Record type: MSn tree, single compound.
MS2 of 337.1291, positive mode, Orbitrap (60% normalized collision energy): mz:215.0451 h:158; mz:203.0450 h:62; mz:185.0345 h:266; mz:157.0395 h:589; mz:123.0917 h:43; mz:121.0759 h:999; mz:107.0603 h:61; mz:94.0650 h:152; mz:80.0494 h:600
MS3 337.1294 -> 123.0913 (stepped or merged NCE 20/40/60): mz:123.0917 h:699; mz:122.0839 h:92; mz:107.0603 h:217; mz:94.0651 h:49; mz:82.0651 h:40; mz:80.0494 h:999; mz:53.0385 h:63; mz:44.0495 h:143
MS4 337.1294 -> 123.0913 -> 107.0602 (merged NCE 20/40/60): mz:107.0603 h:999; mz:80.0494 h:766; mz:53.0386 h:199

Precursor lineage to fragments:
C18H17N4O3+ -(C11H6N2O3)-> C7H11N2+ -(CH4)-> C6H7N2+
1. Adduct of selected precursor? [M+H]+
2. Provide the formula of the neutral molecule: C18H16N4O3
3. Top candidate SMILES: CN(Cc1ccncc1)C(=O)c1cn[nH]c1-c1ccc2c(c1)OCO2
